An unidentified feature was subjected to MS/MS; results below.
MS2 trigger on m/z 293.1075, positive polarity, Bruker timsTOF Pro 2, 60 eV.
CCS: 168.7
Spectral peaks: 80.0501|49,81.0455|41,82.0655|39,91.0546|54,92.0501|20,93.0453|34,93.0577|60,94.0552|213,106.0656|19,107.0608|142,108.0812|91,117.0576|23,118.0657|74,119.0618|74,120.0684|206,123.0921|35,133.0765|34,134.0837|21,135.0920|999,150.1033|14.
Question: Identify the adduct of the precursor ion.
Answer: [M+H]+
Question: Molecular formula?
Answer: C13H16N4O2S
Question: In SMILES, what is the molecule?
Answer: O=S(=O)(NCc1cn2c(n1)CCCC2)c1cccnc1
